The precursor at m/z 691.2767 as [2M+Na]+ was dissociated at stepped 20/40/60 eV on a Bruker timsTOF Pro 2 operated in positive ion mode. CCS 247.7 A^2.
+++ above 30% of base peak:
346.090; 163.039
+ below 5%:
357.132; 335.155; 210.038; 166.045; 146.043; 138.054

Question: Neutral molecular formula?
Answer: C19H18N4O2
Question: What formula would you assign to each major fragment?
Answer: 357.132 C19H18N4NaO2+
Question: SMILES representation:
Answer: O=C(c1cnn2cccnc12)N1CCCC2(C1)OCc1ccccc12
